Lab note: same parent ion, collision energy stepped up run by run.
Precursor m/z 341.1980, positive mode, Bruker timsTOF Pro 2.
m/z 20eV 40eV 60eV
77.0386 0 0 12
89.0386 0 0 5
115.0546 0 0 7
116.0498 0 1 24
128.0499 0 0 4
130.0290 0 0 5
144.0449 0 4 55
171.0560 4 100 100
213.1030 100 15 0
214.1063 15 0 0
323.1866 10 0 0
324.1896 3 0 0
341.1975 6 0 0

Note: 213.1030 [C13H13N2O+] is the top peak at low CE, replaced by 171.0560 [C10H7N2O+] once the energy is high.
adduct	[M+H]+
formula	C19H24N4O2
smiles	CC(C)n1ncc(C(=O)NCC2CCCC(=O)N2)c1-c1ccccc1
name	N-{[(2R)-6-oxopiperidin-2-yl]methyl}-5-phenyl-1-(propan-2-yl)-1H-pyrazole-4-carboxamide
